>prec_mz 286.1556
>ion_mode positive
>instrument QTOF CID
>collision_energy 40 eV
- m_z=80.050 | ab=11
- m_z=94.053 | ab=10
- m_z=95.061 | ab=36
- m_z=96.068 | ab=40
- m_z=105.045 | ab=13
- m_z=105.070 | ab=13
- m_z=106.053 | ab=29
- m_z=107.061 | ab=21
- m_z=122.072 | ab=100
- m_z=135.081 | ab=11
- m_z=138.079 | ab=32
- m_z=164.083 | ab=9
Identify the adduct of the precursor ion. [M+H]+. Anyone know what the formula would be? C16H19N3O2. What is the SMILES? Cc1cccc(C)c1OCC(=O)N1CCc2[nH]ncc2C1. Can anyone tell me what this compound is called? 2-(2,6-dimethylphenoxy)-1-{1H,4H,5H,6H,7H-pyrazolo[4,3-c]pyridin-5-yl}ethan-1-one.
